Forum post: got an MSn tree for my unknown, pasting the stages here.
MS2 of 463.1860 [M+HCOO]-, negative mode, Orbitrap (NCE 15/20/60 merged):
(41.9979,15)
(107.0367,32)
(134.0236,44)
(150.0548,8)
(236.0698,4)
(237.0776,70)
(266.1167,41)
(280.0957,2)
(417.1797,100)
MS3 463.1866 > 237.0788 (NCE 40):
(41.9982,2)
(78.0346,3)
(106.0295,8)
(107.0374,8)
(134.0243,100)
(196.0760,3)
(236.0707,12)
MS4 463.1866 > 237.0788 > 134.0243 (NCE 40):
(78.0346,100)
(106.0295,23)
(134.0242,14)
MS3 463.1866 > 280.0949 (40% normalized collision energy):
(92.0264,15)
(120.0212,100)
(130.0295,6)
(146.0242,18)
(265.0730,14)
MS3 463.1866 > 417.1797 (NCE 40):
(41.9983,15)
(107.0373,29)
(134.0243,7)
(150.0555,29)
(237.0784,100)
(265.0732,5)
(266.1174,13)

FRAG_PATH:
C26H27N2O6- -(C11H16NO4)-> C15H11NO2- -(C8H7)-> C7H4NO2-
C26H27N2O6- -(CH2O2)-> C25H25N2O4-
Q: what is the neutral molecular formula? C25H26N2O4
Deduced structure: CCOc1ccc(NC(=O)C(Cc2ccccc2)NC(=O)c2ccc(OC)cc2)cc1
